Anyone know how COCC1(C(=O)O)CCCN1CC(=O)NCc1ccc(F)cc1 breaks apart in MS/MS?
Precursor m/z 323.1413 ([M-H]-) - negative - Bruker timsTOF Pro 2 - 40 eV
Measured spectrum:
**big peaks (>30%)** 122.0408,247.1258
**mid-size peaks (5-30%)** 95.0297,122.0605,150.0357
**small peaks (<5%)** 82.0659,166.0684,279.1534
